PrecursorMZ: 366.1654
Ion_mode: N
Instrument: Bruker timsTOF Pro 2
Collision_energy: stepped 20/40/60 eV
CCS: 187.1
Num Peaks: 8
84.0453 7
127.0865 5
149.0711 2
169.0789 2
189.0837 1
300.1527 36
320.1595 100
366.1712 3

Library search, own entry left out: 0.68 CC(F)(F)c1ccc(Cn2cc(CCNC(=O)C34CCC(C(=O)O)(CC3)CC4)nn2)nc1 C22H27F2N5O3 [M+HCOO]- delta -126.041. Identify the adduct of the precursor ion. [M+HCOO]-. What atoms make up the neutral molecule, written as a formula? C14H22F3N3O2. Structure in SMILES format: O=C(NCCNC(=O)C1CCN(CC(F)(F)F)CC1)C1CC1.
